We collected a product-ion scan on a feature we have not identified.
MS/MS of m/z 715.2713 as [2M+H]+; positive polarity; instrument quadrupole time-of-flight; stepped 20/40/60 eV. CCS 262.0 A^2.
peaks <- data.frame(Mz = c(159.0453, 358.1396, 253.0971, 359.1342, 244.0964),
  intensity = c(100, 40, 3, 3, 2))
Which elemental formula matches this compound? C18H19N3O5. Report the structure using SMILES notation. COCc1nc(C2COCCN2C(=O)c2c(C)oc3ccccc23)no1.
